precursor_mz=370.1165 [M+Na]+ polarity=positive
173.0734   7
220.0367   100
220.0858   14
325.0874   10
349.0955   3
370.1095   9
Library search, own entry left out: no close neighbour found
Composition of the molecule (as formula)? C20H17N3O3
Present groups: amide, benzene ring, pyridine
Assigned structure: c1(-c2ccccc2)ccc(C(=O)NC(C(N)=O)c2ccccc2)c(=O)[nH]1
Instrument: Bruker timsTOF Pro 2
Which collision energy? 40 eV
CCS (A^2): 192.5
